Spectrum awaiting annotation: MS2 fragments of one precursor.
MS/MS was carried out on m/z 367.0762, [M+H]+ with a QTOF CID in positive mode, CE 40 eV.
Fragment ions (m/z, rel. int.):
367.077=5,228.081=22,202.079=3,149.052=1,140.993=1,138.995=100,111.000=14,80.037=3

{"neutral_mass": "366.0684", "fragments": "138.995 C7H4ClO+", "formula": "C19H12ClFN4O", "rdbe": "15", "groups": "amide, benzene ring, imidazole, pyrimidine, aryl fluoride, aryl chloride", "smiles": "O=C(Nc1c(-c2ccc(F)cc2)nc2ncccn12)c1ccc(Cl)cc1"}
